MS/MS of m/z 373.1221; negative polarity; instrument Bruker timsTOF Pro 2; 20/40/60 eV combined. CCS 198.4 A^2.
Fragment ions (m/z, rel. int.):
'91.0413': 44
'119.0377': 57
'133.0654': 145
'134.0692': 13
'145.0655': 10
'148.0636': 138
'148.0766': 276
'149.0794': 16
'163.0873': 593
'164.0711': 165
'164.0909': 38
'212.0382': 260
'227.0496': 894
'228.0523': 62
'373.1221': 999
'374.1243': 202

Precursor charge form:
[M-H]-
Neutral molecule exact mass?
374.1300
Which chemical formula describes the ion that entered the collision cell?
C19H21N2O4S-
Assign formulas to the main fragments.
227.0496 C9H11N2O3S-, 212.0382 C9H10NO3S-, 148.0766 C9H10NO-, 133.0654 C9H9O-
Annotation, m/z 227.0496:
C9H11N2O3S-
How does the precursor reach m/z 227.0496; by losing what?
C10H10O
Candidate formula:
C19H22N2O4S
Degree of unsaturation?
10
Present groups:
amide; sulfonamide; benzene ring
Proposed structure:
CN(C)C(=O)c1ccc(S(=O)(=O)NCC2CCOc3ccccc32)cc1
